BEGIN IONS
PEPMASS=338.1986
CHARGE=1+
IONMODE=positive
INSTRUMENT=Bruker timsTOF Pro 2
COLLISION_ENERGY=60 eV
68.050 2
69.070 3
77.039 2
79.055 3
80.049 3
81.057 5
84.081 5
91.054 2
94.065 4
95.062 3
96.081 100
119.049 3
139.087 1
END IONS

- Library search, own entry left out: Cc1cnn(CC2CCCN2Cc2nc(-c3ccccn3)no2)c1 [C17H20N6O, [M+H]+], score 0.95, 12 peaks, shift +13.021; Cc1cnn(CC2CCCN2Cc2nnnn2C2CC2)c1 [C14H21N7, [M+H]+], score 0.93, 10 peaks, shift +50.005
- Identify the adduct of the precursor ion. [M+H]+
- Neutral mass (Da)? 337.1903
- Which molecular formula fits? C19H23N5O
- Identify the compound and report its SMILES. Cc1ccc(-c2nnc(CN3CCCC3Cn3cc(C)cn3)o2)cc1
